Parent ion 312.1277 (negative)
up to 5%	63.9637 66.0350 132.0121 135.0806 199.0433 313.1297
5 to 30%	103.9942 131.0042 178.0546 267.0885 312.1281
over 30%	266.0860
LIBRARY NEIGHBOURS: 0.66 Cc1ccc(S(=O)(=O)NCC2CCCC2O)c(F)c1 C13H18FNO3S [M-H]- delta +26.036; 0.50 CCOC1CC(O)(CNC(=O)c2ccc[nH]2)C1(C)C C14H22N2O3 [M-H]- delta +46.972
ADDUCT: [M-H]-
FORMULA: C15H23NO4S
FRAGMENTS: 266.0860 C13H16NO3S-, 178.0546 C6H12NO3S-, 131.0042 C4H5NO2S-, 103.9942 C3H4O2S-
SMILES: N(C1CC(OCC)C1)S(=O)(=O)Cc1ccccc1COC
NAME: 1-[2-(methoxymethyl)phenyl]-N-[(1s,3s)-3-ethoxycyclobutyl]methanesulfonamide
INSTRUMENT: Bruker timsTOF Pro 2
COLLISION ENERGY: 20/40/60 eV combined
CCS: 177.0
